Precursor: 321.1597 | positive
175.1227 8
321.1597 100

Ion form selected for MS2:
[M+H]+
Formula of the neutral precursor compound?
C20H20N2O2
Product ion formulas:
175.1227 C11H15N2+
What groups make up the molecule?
amide; aniline nitrogen; benzene ring; piperidine; furan
Canonical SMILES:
O=C(Nc1ccccc1N1CCCCC1)c1cc2ccccc2o1
Which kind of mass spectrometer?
Orbitrap ID-X
Energy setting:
NCE 20
